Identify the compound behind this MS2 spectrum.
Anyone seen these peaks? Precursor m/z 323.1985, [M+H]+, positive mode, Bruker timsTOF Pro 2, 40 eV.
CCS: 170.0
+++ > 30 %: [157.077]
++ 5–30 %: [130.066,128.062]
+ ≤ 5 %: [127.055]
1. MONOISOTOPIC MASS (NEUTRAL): 322.1906
2. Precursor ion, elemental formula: C18H23N6+
3. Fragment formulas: 157.077 C10H9N2+; 130.066 C9H8N+; 128.062 C10H8+
4. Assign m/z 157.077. C10H9N2+
5. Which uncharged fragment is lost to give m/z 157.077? C8H14N4
6. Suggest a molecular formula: C18H22N6
7. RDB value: 11
8. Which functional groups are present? secondary amine, benzene ring, pyrazole
9. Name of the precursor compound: 2-ethyl-N-{[4-(1H-pyrazol-1-yl)phenyl]methyl}-5H,6H,7H,8H-[1,2,4]triazolo[1,5-a]pyridin-6-amine
10. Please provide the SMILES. CCc1nc2n(n1)CC(NCc1ccc(-n3cccn3)cc1)CC2
